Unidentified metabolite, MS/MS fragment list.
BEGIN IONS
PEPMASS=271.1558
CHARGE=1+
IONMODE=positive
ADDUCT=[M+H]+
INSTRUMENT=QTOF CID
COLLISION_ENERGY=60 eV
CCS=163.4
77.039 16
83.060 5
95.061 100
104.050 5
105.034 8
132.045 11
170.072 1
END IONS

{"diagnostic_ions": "105.034 = benzoyl, 77.039 = phenyl", "formula": "C15H18N4O", "groups": "amide, aniline nitrogen, benzene ring, imidazole", "smiles": "Cn1ccnc1CNc1ccccc1C(=O)NC1CC1", "name": "N-cyclopropyl-2-{[(1-methyl-1H-imidazol-2-yl)methyl]amino}benzamide"}
